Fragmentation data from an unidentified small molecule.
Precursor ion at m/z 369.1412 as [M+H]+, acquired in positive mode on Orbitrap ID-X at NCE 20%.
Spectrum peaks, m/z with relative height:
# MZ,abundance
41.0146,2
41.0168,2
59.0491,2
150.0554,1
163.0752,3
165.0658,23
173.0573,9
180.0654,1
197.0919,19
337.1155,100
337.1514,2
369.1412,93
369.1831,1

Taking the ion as [M+H]+, the neutral mass is 369.1412 - 1.0073 = 368.1339 Da.
Within 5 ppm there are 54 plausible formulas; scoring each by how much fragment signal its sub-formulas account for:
C13H20ClF3N6O 0.0 ppm, 96%
C14H26FN2O4PS +1.2 ppm, 93%
C16H16N8O3 -1.7 ppm, 98%
C15H20N4O7 +2.0 ppm, 93%
C18H19F3N2O3 -2.3 ppm, 98%
NOTE: C18H19F3N2O3 and C16H16N8O3 tie on coverage -> reporting C18H19F3N2O3 (-2.3 ppm, RDBE 9)
Main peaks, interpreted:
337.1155 C17H16F3N2O2+, loss of methanol (CH4O)
197.0919 C9H13N2O3+, loss of C9H7F3
173.0573 C9H8F3+, loss of C9H12N2O3
165.0658 C8H9N2O2+, loss of C10H11F3O
Each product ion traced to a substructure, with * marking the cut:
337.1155 *CCn1cc(C(=O)NC(C)c2cccc(C(F)(F)F)c2)ccc1=O
197.0919 *NC(=O)c1ccc(=O)n(CCOC)c1
173.0573 *C(C)c1cccc(C(F)(F)F)c1
It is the C18H19F3N2O3 compound drawn as COCCn1cc(C(=O)NC(C)c2cccc(C(F)(F)F)c2)ccc1=O.
